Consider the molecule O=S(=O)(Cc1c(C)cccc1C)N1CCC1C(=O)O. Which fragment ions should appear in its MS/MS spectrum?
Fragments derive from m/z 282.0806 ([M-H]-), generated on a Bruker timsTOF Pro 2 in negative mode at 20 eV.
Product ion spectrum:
m/z 71.015 100% (C3H3O2-), 100.040 16% (C4H6NO2-), 149.060 2%, 181.032 7% (C9H9O2S-), 183.049 11% (C9H11O2S-), 198.059 3% (C9H12NO2S-), 254.086 24% (C12H16NO3S-), 282.080 33% (C13H16NO4S-).
CCS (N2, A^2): 163.8
